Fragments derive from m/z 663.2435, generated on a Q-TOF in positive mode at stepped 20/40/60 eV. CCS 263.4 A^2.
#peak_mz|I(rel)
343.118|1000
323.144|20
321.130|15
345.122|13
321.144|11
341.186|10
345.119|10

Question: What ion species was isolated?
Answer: [2M+Na]+
Question: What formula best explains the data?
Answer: C18H16N4O2
Question: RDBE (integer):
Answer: 13
